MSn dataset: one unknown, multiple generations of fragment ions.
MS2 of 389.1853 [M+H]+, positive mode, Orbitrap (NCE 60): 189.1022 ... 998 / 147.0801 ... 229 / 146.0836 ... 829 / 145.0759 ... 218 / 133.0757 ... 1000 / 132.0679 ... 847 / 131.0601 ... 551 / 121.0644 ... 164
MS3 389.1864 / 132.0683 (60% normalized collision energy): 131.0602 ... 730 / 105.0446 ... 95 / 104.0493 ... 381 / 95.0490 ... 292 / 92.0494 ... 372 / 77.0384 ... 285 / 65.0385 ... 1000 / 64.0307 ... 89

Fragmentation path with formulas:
C24H25N2O3+, minus C16H17O3 gives C8H8N2+
Proposed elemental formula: C24H24N2O3
Propose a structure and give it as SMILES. Cc1ccc(OCC(O)Cn2c(COc3ccccc3)nc3ccccc32)cc1
